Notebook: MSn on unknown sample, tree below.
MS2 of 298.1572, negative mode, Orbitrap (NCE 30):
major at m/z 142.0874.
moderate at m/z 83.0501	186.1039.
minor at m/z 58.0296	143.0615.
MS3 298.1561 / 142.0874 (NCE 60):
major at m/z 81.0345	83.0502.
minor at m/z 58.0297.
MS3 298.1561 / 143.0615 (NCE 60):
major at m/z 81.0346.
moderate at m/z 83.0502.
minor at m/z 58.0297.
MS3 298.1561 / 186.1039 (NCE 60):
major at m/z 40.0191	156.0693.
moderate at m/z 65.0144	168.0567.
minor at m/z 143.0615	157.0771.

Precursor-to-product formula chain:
C17H20N3O2-, minus C10H8N2 gives C7H12NO2-
C17H20N3O2-, minus C8H13NO2 gives C9H7N2-
C17H20N3O2-, minus C6H8O2 gives C11H12N3-
1. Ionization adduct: [M-H]-
2. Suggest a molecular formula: C17H21N3O2
3. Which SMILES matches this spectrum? CN(Cc1cc(-c2ccccc2)n[nH]1)C(=O)C1(O)CCCC1
